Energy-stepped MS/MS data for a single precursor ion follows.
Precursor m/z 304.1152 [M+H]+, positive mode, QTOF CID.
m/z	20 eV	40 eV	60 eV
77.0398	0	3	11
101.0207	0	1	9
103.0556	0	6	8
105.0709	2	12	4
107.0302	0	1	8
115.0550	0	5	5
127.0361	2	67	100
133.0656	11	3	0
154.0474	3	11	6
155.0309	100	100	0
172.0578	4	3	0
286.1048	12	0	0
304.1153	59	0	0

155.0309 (C8H5F2O+) is most intense at low collision energy but is overtaken by 127.0361 (C7H5F2+) at high collision energy.
1. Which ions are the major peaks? 286.1048 C17H14F2NO+; 155.0309 C8H5F2O+; 154.0474 C8H6F2N+; 127.0361 C7H5F2+
2. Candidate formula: C17H15F2NO2
3. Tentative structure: O=C(NC1(c2ccccc2)COC1)c1ccc(C(F)F)cc1
